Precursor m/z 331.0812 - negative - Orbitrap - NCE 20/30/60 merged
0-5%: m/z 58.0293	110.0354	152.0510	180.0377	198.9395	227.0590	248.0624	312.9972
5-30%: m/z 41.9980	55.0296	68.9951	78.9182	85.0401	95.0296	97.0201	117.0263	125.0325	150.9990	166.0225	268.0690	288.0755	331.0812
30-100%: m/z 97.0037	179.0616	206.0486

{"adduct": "[M-H]-", "formula": "C13H12F4N4O2", "fragments": "95.0296 C6H4F-; 68.9951 CF3-; 41.9980 CNO-", "diagnostic_ions": "41.9980 = cyanate", "rdbe": "8", "groups": "amide; benzene ring; trifluoromethyl; aryl fluoride", "smiles": "Cn1c(C(F)(F)F)nn(CC(=O)NCc2ccc(F)cc2)c1=O"}
